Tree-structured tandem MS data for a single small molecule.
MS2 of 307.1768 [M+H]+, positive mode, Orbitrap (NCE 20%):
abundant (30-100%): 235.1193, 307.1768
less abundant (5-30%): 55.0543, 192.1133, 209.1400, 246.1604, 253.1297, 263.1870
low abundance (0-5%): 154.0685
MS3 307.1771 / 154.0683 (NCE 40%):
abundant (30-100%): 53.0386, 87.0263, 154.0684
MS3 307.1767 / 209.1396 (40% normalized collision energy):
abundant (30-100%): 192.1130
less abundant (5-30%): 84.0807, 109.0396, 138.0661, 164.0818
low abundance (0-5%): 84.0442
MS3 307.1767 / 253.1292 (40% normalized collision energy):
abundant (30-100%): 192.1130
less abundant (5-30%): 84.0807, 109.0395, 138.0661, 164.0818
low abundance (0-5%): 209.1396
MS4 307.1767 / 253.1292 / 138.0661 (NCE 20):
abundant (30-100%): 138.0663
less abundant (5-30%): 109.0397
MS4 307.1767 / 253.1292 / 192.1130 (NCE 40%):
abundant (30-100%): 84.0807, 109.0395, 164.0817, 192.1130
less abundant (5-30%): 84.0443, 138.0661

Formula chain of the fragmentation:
C15H23N4O3+, minus C5H6O2 gives C10H17N4O+
C15H23N4O3+, minus C4H6 gives C11H17N4O3+, minus C5H9NO2 gives C6H8N3O+
C15H23N4O3+, minus C4H6 gives C11H17N4O3+, minus CH3NO2 gives C10H14N3O+
FORMULA: C15H22N4O3
SMILES: Cc1cc(=O)[nH]c(N2CCCC(NC(=O)OCC3CC3)C2)n1
